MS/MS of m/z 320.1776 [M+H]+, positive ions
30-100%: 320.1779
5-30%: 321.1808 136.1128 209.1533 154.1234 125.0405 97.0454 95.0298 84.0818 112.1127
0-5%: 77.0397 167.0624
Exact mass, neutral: 319.1696
Molecular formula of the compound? C17H22FN3O2
Which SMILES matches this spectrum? CC(Cc1nc(COc2ccccc2F)no1)C1CCNCC1
Instrument: Bruker timsTOF Pro 2
Collision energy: 20/40/60 eV combined
CCS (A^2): 170.2
